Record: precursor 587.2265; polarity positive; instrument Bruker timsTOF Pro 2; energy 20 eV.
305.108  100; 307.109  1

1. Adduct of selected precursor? [2M+Na]+
2. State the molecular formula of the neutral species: C14H16F2N2O2
